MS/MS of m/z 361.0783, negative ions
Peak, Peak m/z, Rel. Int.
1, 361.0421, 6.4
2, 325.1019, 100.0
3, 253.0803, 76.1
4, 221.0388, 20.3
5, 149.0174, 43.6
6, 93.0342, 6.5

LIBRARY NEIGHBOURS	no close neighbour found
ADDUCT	[M+Cl]-
NEUTRAL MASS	326.1089
FORMULA	C18H18N2O2S
FRAGMENTS	325.1019 C18H17N2O2S-, 253.0803 C15H13N2S-, 221.0388 C10H9N2O2S-, 149.0174 C7H5N2S-
SMILES	O=C(O)CCn1c(SCCc2ccccc2)nc2ccccc21
NAME	3-(2-[(2-Phenylethyl)thio]-1H-benzimidazol-1-yl)propanoic acid
INSTRUMENT	Orbitrap ID-X
COLLISION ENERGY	NCE 20%
